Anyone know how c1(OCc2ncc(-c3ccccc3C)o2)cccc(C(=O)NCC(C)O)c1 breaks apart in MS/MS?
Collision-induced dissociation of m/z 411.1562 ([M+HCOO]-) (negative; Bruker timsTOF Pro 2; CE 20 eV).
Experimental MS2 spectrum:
- Dominant (30-100%): 220.0977 365.1505 [C21H21N2O4-]
- Intermediate (5-30%): 194.0821 [C10H12NO3-] 338.1390 347.1396 [C21H19N2O3-]
Collision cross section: 210.0
